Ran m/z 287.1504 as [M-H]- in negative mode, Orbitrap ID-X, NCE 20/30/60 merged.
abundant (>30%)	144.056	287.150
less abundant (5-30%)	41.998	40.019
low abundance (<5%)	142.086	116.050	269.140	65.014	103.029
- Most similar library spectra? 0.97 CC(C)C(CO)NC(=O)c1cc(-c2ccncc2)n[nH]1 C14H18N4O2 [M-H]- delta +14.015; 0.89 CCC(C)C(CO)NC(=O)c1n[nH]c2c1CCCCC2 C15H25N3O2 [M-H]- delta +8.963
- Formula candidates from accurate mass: C10H21ClN8 (-0.3 ppm), C14H24O6 (+1.3 ppm), C8H17FN10O (+2.1 ppm), C15H20N4O2 (-3.3 ppm), C7H22ClFN8O (-4.3 ppm); 8 CHNOPSFCl formulas within 5 ppm
- Elemental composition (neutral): C15H20N4O2
- Structure, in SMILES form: CCC(C)C(CO)NC(=O)c1cc(-c2ccccn2)n[nH]1
